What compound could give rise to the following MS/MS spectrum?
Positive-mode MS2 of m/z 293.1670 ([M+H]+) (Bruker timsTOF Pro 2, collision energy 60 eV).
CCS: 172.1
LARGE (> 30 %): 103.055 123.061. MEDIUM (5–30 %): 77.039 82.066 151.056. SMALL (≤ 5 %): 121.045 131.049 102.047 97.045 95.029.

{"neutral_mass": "292.1587", "precursor_ion": "C16H22FN2O2+", "fragments": "151.056 C9H8FO+; 123.061 C8H8F+; 103.055 C8H7+; 82.066 C5H8N+; 77.039 C6H5+", "formula": "C16H21FN2O2", "groups": "amide, secondary amine, benzene ring, pyrrolidine, aryl fluoride", "smiles": "O=C(CCC1CCNC1)NC1CCOc2c(F)cccc21"}
